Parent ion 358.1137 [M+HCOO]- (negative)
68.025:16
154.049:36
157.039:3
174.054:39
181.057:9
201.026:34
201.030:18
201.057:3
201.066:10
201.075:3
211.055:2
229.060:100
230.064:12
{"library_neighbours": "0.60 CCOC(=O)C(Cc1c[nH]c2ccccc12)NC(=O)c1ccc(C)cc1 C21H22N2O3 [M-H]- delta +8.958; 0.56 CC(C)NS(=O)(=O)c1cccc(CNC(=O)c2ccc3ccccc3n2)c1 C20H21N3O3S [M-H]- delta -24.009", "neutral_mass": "313.1150", "candidate_formulas": "C13H14F3N5O (+1.4 ppm), C15H20FNO3S (+2.2 ppm), C13H22F3NS2 (+2.9 ppm), C9H16N9O2P (-3.1 ppm), C10H21ClFN5OS (+5.0 ppm); 37 CHNOPSFCl formulas within 10 ppm", "formula": "C13H14F3N5O", "smiles": "OC1(Cn2ccnn2)CCN(c2ccc(C(F)(F)F)cn2)C1", "name": "3-[(1H-1,2,3-triazol-1-yl)methyl]-1-[5-(trifluoromethyl)pyridin-2-yl]pyrrolidin-3-ol", "instrument": "Bruker timsTOF Pro 2", "collision_energy": "40 eV", "ccs": "188.6"}
